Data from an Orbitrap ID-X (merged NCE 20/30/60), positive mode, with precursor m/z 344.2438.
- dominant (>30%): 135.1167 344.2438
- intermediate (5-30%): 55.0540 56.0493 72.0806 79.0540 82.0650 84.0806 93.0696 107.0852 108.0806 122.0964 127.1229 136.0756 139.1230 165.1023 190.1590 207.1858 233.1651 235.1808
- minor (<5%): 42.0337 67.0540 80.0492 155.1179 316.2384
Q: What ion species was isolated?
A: [M+H]+
Q: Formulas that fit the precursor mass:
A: C14H29F4N5 (+1.8 ppm), C18H33NO5 (+1.9 ppm), C19H29N5O (-2.0 ppm), C11H31ClFN9 (-2.8 ppm); 5 CHNOPSFCl formulas within 5 ppm
Q: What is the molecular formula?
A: C19H29N5O
Q: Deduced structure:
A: Cc1c(C(=O)NC23CC4CC(CC(C4)C2)C3)nnn1C1CCNCC1
